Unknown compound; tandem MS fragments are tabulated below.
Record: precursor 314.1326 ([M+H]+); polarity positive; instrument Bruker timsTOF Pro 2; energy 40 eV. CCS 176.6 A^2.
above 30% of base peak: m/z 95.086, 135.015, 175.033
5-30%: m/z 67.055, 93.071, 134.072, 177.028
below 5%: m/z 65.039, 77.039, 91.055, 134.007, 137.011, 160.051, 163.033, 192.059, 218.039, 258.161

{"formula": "C17H19N3OS", "name": "2,2-dicyclopropyl-N-{[4-(pyridin-2-yl)-1,3-thiazol-2-yl]methyl}acetamide", "smiles": "s1cc(-c2ccccn2)nc1CNC(=O)C(C1CC1)C1CC1"}
